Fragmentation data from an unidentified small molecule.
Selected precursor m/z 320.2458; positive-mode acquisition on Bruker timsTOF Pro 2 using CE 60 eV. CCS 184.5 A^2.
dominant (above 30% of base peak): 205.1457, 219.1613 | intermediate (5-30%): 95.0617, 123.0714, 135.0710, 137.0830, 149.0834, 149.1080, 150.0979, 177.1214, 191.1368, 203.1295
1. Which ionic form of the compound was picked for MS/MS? [M+H]+
2. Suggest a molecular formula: C17H29N5O
3. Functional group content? amide, aniline nitrogen, piperidine, pyrimidine
4. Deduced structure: CCN(CC)C(=O)CN(C)c1cc(N2CCCC(C)C2)ncn1
5. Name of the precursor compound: N,N-diethyl-2-{methyl[6-(3-methylpiperidin-1-yl)pyrimidin-4-yl]amino}acetamide
